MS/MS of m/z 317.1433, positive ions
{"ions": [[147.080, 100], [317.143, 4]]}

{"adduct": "[M+H]+", "formula": "C16H20N4OS", "smiles": "CCCc1ccc(C(=O)N2CCN(c3cnsn3)CC2)cc1", "instrument": "Orbitrap ID-X", "collision_energy": "20% (normalized)"}
